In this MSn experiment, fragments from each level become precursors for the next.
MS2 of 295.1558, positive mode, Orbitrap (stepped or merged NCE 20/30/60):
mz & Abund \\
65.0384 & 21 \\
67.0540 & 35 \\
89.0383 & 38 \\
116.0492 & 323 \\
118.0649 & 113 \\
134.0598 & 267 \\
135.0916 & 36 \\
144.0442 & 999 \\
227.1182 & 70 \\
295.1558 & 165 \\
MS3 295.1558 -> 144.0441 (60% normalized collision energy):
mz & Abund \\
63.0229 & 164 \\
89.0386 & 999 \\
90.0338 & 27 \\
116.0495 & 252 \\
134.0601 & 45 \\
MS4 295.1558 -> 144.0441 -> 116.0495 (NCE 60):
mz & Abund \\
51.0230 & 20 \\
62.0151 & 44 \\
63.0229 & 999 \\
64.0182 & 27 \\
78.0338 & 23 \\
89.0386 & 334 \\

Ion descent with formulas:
C17H19N4O+ -(C8H13N3)-> C9H6NO+ -(CO)-> C8H6N+
Q: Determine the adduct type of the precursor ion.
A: [M+H]+
Q: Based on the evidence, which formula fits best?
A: C17H18N4O
Q: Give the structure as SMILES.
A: C1(Cn2cccn2)CC(NC(=O)c2cc3ccccn3c2)C1
